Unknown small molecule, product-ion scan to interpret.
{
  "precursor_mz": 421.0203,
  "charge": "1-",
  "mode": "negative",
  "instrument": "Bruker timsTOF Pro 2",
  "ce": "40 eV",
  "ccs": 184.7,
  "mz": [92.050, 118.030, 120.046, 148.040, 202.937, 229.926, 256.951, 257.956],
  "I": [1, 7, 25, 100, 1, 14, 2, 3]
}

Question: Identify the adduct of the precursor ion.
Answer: [M-H]-
Question: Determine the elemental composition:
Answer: C18H16BrFN2O4
Question: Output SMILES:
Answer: c12ccccc1OCC(=O)N2CCC(=O)Nc1cc(F)cc(Br)c1OC
Question: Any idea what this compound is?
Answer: N-(3-bromo-5-fluoro-2-methoxyphenyl)-3-(3-oxo-3,4-dihydro-2H-1,4-benzoxazin-4-yl)propanamide
